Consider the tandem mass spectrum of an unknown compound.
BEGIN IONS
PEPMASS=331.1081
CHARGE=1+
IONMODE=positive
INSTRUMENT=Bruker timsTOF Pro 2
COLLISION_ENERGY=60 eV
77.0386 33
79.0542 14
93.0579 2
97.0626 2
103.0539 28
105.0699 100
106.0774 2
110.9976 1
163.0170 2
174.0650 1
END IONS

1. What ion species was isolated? [M+Na]+
2. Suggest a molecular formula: C15H20N2O3S
3. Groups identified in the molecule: benzene ring
4. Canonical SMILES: Cc1ccccc1CS(=O)(=O)Cc1noc(C(C)(C)C)n1
